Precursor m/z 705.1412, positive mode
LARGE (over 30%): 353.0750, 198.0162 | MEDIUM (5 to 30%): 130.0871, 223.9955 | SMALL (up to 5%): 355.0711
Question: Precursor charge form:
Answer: [2M+H]+
Question: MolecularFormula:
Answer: C14H16N4O3S2
Question: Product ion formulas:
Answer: 223.9955 C8H6N3OS2+, 198.0162 C7H8N3S2+, 130.0871 C6H12NO2+
Question: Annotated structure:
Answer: O=C(O)C1CCC(NC(=O)Nc2nc(-c3sccc3C)ns2)C1
Question: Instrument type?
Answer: Bruker timsTOF Pro 2
Question: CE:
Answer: 40 eV
Question: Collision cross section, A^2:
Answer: 266.3
